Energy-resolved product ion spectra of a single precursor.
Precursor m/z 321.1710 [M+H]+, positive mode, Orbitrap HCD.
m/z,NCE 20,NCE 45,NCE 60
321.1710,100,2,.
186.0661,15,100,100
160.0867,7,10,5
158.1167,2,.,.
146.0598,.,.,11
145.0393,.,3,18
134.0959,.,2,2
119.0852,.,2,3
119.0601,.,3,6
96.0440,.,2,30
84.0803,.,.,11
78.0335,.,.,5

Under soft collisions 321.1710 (C19H21N4O+) leads; under hard collisions 186.0661 (C10H8N3O+) leads.
fragments: 186.0661 C10H8N3O+; 160.0867 C9H10N3+; 146.0598 C9H8NO+
formula: C19H20N4O
smiles: Cc1cc(C)c(NC(=O)c2cnn(-c3ccccn3)c2C)c(C)c1
